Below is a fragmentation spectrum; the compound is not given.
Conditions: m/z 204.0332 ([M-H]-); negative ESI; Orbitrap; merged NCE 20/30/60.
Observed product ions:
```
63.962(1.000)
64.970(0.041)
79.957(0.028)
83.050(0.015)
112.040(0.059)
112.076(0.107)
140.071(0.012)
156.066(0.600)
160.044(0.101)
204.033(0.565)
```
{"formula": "C7H11NO4S", "smiles": "O=C(O)C12CCCN1S(=O)(=O)CC2"}
